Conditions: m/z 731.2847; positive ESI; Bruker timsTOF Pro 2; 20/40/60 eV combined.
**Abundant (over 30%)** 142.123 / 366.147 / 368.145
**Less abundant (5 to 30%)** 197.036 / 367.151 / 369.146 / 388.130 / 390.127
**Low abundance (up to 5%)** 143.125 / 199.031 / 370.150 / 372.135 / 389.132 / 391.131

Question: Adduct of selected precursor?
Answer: [2M+H]+
Question: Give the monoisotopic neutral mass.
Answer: 365.1394
Question: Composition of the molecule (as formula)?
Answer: C19H24ClNO4
Question: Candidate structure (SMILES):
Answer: O=C(Cc1cc(Cl)c2c(c1)OCCCO2)N1CCCC2COCCC21
